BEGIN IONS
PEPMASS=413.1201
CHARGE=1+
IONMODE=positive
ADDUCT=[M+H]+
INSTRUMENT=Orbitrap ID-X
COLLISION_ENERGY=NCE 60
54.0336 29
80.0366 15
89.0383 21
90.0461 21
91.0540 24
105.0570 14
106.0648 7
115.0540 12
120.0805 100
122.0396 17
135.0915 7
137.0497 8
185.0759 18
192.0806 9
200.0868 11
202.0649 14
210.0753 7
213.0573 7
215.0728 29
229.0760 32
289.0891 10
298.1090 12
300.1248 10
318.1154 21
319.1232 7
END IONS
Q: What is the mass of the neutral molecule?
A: 412.1118
Q: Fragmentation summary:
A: 318.1154 C18H13FN5+; 300.1248 C18H14N5+; 298.1090 C18H12N5+; 215.0728 C11H8FN4+; 213.0573 C11H6FN4+; 106.0648 C7H8N+; 91.0540 C7H7+; 89.0383 C7H5+
Q: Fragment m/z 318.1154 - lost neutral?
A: CH5NO2S
Q: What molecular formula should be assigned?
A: C19H17FN6O2S
Q: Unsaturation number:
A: 14
Q: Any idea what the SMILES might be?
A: CNS(=O)(=O)c1ccc(CNc2ccc3nnc(-c4ccccc4F)n3n2)cc1
